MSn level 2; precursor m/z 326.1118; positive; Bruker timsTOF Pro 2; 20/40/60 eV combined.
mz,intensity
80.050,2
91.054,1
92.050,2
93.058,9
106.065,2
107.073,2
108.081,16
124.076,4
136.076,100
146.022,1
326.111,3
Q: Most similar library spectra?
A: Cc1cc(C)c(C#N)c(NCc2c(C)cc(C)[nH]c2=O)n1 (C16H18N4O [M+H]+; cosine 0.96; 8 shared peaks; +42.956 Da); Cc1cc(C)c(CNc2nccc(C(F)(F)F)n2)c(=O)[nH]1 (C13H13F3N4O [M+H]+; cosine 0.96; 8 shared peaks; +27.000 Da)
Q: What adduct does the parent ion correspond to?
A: [M+H]+
Q: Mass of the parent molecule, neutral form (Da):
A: 325.1038
Q: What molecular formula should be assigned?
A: C15H14F3N3O2
Q: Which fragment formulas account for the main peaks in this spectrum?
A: 136.076 C8H10NO+; 124.076 C7H10NO+; 108.081 C7H10N+; 93.058 C6H7N+
Q: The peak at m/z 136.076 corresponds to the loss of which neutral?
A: C7H5F3N2O
Q: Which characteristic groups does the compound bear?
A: amide, pyridine, trifluoromethyl
Q: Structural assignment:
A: Cc1cc(C)c(CNC(=O)c2ccc(C(F)(F)F)cn2)c(=O)[nH]1
